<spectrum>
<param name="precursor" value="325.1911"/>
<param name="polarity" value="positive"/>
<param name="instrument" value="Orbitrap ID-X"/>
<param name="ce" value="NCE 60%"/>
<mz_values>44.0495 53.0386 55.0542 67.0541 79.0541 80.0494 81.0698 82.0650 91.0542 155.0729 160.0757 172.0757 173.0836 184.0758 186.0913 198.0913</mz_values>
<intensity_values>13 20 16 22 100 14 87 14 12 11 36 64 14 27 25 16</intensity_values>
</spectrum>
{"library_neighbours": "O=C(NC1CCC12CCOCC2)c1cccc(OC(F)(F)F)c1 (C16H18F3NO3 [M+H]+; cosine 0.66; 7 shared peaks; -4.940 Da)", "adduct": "[M+H]+", "formula": "C20H24N2O2", "fragments": "184.0758 C12H10NO+, 172.0757 C11H10NO+, 160.0757 C10H10NO+, 81.0698 C6H9+, 79.0541 C6H7+", "rdbe": "10", "class": "Cinchona alkaloids", "smiles": "C=CC1CN2CCC1CC2C(O)c1ccnc2ccc(OC)cc12"}
